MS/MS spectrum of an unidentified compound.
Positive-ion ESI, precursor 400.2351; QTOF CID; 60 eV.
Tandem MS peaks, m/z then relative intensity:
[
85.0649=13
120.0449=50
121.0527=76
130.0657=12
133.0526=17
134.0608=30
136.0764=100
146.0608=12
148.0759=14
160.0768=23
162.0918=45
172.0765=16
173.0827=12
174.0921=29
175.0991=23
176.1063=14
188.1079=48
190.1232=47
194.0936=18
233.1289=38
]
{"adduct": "[M+H]+", "formula": "C21H29N5O3", "smiles": "C(=O)(NCC1CCN(c2ccccc2OC)C1)Nc1cnn(CC2CCCO2)c1"}
